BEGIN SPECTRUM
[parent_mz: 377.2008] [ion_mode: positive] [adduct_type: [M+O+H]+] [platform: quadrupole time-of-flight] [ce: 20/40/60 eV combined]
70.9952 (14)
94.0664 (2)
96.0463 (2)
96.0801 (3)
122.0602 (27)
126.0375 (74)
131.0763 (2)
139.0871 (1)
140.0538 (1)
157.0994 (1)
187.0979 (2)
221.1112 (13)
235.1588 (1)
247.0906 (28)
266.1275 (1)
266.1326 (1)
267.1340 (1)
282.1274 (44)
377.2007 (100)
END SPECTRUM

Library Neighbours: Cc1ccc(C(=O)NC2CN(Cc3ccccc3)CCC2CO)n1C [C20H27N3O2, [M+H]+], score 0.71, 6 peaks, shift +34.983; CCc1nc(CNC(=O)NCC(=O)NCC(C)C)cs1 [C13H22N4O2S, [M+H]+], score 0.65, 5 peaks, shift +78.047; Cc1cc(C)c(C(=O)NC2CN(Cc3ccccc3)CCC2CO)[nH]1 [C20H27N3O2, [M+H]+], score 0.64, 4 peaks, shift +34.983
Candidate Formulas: C19H28N4OS (+0.6 ppm), C17H33N2O2PS (-4.0 ppm), C14H28F4N4S (+4.2 ppm); 45 CHNOPSFCl formulas within 10 ppm
Formula: C19H28N4OS
Fragments: 247.0906 C13H15N2OS+; 221.1112 C12H17N2S+; 126.0375 C6H8NS+; 122.0602 C7H8NO+
Groups: amide; tertiary amine; piperidine; thiazole
Smiles: CCc1nc(CN2CCC(CNC(=O)c3c(C)ccn3C)CC2)cs1
